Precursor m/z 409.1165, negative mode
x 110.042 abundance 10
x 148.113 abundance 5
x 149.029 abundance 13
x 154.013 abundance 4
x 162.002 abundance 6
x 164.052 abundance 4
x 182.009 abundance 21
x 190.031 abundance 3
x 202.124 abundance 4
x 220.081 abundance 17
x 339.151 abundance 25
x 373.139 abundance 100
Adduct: [M+Cl]-. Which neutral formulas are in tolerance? C20H23FN2O2S (+1.8 ppm), C18H27ClO6 (-6.7 ppm), C11H22F3N6O3P (+7.5 ppm), C12H24F2N4O5S (+9.5 ppm); 105 CHNOPSFCl formulas within 10 ppm. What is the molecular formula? C20H23FN2O2S. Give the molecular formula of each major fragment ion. 373.139 C20H22FN2O2S-; 220.081 C12H14NOS-; 182.009 C8H5FNOS-. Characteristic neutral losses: ClH (hydrogen chloride) to 373.139. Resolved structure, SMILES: c1(C(C)(C)C)ccc(NC(=O)CSCC(=O)Nc2ccc(F)cc2)cc1. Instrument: Bruker timsTOF Pro 2. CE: stepped 20/40/60 eV. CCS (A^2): 202.1.
